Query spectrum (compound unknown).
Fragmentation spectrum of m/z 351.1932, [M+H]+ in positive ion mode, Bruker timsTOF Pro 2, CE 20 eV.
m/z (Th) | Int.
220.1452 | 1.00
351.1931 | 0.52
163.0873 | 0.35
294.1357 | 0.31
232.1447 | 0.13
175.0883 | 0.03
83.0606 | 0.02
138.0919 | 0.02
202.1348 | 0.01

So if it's [M+H]+, the molecule itself is 351.1932 - 1.0073 = 350.1859 Da.
43 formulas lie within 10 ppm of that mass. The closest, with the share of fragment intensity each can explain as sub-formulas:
C11H24ClFN10 +0.4 ppm, 100%
C19H22N6O +1.2 ppm, 100%
C18H26N2O5 +5.0 ppm, 100%
C19H22N6O and C18H26N2O5 explain the fragments about equally well. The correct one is C19H22N6O (+1.2 ppm, RDBE 12).
With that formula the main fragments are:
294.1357 C16H16N5O+, loss of C3H7N
232.1447 C13H18N3O+, loss of C6H5N3
220.1452 C12H18N3O+, loss of C7H5N3
175.0883 C10H11N2O+, loss of C9H12N4
163.0873 C9H11N2O+, loss of C10H12N4
Annotation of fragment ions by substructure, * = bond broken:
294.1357 *C(=O)CCC(CNc1cccnc1C#N)C(*)c1nccn1C
232.1447 *CC1CCC(=O)N(C2CC2)C1c1nccn1C
220.1452 *C1CCC(=O)N(C2CC2)C1c1nccn1C
Everything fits Cn1ccnc1C1C(CNc2cccnc2C#N)CCC(=O)N1C1CC1, a C19H22N6O molecule.
